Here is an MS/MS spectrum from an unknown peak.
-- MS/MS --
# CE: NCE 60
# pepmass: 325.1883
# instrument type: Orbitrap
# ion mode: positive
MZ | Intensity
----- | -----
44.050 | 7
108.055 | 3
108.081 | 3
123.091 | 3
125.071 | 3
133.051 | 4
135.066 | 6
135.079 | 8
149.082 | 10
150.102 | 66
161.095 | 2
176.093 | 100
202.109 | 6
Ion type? [M+H]+
Give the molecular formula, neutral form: C16H20N8
Predicted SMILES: Cn1cnc2c(N3CCN(c4ncc(CC)cn4)CC3)ncnc21
